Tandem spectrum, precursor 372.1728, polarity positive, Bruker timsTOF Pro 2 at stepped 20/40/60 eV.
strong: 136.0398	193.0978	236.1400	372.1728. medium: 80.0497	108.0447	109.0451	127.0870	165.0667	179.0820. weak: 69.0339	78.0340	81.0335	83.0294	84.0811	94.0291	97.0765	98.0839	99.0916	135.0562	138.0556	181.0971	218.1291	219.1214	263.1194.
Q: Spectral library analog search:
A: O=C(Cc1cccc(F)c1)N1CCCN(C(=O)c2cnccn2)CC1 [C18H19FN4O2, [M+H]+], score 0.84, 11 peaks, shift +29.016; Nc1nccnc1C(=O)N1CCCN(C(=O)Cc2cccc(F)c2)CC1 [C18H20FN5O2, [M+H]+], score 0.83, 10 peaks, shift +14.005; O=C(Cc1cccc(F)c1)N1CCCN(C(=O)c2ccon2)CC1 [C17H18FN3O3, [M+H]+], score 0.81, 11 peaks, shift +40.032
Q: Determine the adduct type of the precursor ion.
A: [M+H]+
Q: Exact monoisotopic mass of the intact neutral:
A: 371.1645
Q: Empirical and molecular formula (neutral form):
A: C20H22FN3O3
Q: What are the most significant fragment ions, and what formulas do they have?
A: 179.0820 C9H11N2O2+; 136.0398 C7H6NO2+; 127.0870 C6H11N2O+; 109.0451 C7H6F+; 108.0447 C6H6NO+; 80.0497 C5H6N+
Q: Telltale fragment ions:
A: 109.0451 = fluorobenzyl
Q: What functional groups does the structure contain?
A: amide; benzene ring; aryl fluoride
Q: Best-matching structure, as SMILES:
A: O=C(Cc1cccc(F)c1)N1CCCN(C(=O)c2ncoc2C2CC2)CC1
